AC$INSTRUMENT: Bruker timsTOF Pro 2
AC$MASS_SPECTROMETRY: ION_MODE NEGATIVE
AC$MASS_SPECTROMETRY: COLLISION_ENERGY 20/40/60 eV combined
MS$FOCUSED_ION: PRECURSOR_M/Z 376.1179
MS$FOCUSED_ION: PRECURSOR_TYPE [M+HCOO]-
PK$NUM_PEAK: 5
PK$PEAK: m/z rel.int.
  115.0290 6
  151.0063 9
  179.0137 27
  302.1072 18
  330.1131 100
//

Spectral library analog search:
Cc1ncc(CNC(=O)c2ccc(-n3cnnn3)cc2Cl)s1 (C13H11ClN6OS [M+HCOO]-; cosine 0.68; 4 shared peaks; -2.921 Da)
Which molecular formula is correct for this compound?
C16H18ClN5O
Product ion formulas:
330.1131 C16H17ClN5O-
What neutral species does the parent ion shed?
CH2O2 (formic acid from the adduct) to 330.1131
In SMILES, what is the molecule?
O=C(NC12CCC(CC1)CC2)c1ccc(-n2cnnn2)cc1Cl
Name:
N-{bicyclo[2.2.2]octan-1-yl}-2-chloro-4-(1H-1,2,3,4-tetrazol-1-yl)benzamide
